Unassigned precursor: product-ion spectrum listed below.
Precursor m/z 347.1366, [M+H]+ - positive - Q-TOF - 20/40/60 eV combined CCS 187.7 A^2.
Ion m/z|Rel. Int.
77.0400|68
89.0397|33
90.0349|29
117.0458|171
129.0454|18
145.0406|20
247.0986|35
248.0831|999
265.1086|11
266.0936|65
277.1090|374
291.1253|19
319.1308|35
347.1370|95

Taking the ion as [M+H]+, the neutral mass is 347.1366 - 1.0073 = 346.1293 Da.
Mass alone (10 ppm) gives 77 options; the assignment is C17H14N8O, error +0.8 ppm, RDBE 15.
Product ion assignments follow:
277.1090 C16H13N4O+, loss of CH2N4
248.0831 C15H10N3O+, loss of C2H5N5
247.0986 C15H11N4+, loss of C2H4N4O
77.0400 C6H5+, loss of C11H10N8O; phenyl
Substructures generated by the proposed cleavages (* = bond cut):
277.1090 *CNC(=O)c1nc(-c2ccccc2)n(-c2ccccc2)n1
248.0831 *C(=O)c1nc(-c2ccccc2)n(-c2ccccc2)n1
Output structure O=C(NCc1nnn[nH]1)c1nc(-c2ccccc2)n(-c2ccccc2)n1, formula C17H14N8O.
